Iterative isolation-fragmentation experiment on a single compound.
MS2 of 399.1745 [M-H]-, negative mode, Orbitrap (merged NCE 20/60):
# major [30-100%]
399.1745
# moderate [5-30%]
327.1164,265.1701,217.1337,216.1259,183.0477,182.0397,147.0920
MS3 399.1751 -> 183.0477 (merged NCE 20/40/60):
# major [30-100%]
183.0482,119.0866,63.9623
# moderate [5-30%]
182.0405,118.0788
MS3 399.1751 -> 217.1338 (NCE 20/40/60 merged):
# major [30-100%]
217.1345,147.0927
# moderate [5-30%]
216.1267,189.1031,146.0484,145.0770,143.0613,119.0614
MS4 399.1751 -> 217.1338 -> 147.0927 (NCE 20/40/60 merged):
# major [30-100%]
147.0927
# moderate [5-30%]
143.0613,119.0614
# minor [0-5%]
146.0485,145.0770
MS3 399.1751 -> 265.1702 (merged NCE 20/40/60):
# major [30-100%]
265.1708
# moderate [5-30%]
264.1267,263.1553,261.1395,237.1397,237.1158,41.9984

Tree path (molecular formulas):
C22H27N2O3S- -(C13H16N2O)-> C9H11O2S-
C22H27N2O3S- -(C9H10O2S)-> C13H17N2O- -(C4H6O)-> C9H11N2-
formula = C22H28N2O3S
smiles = Cc1cc(C)c(S(=O)(=O)Nc2ccc3c(c2)N(C(=O)C(C)C)CCC3)cc1C
